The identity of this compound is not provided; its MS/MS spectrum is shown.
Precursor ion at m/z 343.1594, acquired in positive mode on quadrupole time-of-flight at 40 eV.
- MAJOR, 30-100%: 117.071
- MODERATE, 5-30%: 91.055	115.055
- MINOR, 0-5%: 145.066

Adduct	[M+H]+
Formula	C18H22N4OS
Smiles	Cc1nsc(N2CCCN(C(=O)C3(c4ccccc4)CC3)CC2)n1
Name	1-(3-methyl-1,2,4-thiadiazol-5-yl)-4-(1-phenylcyclopropanecarbonyl)-1,4-diazepane
